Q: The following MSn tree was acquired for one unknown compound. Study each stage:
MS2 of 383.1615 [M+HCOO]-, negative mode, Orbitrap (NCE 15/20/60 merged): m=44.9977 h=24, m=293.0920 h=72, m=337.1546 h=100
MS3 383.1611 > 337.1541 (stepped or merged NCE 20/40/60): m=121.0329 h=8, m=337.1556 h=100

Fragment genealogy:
C21H23N2O5- -(CH2O2)-> C20H21N2O3-
Composition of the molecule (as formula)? C20H22N2O3
Structure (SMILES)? CC(=O)N1CCc2ccc(NC(=O)c3ccc(OC(C)C)cc3)cc21
